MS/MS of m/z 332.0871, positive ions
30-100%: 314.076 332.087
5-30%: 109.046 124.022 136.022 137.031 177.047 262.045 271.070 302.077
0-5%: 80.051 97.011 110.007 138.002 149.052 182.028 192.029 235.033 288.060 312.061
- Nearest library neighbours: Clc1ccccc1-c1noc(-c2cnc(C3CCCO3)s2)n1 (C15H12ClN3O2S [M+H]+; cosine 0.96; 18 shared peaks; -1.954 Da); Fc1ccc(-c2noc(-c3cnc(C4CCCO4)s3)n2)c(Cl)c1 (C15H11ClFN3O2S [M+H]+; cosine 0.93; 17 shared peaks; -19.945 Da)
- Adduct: [M+H]+
- Neutral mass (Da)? 331.0791
- So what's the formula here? C16H14FN3O2S
- Losses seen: H2O (water) to 314.076, CH2O (formaldehyde) to 302.077
- Connectivity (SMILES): Cc1cc(-c2noc(-c3cnc(C4CCCO4)s3)n2)ccc1F
- Instrument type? Bruker timsTOF Pro 2
- Which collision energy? stepped 20/40/60 eV
- Collision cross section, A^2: 182.8
